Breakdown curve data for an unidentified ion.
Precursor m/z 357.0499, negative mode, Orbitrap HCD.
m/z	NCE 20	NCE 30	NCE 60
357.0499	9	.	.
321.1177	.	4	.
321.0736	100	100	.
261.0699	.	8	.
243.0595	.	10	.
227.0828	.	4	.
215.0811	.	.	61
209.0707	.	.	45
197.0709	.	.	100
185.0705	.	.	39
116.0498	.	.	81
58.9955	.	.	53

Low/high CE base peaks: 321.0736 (C15H17N2O2S2-) / 197.0709 (C12H9N2O-).
1. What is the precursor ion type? [M+Cl]-
2. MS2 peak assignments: 321.0736 C15H17N2O2S2-; 215.0811 C12H11N2O2-; 209.0707 C13H9N2O-; 197.0709 C12H9N2O-; 185.0705 C11H9N2O-; 116.0498 C8H6N-; 58.9955 C2H3S-
3. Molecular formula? C15H18N2O2S2
4. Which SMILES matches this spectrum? O=C(NCC1(O)CSCCSC1)c1cc2ccccc2[nH]1
